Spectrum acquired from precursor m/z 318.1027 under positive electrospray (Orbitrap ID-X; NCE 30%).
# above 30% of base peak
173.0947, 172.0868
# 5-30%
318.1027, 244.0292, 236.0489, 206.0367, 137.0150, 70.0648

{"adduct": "[M+H]+", "formula": "C14H15N5O2S", "smiles": "Cc1cc(NS(=O)(=O)c2cnn(C)c2)n(-c2ccccc2)n1"}
